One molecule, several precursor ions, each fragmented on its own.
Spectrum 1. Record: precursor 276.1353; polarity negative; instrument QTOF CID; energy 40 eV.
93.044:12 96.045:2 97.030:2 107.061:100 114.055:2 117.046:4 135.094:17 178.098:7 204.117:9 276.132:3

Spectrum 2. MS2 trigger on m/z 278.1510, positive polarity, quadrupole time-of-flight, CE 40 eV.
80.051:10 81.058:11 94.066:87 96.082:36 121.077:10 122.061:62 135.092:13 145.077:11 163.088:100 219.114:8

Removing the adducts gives 277.1426 from 276.1353 as [M-H]-, 277.1437 from 278.1510 as [M+H]+.
formula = C14H19N3O3
fragments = from the [M-H]- precursor, 178.098 C9H12N3O-; 135.094 C8H11N2-; 117.046 C7H5N2-; 93.044 C5H5N2-
smiles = Cc1ncc(C(=O)NC2CC(C(=O)O)C2)c(C(C)C)n1
